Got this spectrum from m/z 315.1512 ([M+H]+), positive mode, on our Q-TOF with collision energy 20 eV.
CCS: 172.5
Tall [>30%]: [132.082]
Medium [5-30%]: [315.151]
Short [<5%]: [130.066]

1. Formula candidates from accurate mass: C13H22F4N2S (-0.2 ppm), C9H22N4O8 (+0.5 ppm), C18H19FN2O2 (+2.8 ppm), C8H20F2N8OS (-3.1 ppm); 39 CHNOPSFCl formulas within 10 ppm
2. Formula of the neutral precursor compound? C18H19FN2O2
3. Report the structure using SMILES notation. O=C(Nc1cccc(OCCF)c1)C1Cc2ccccc2CN1
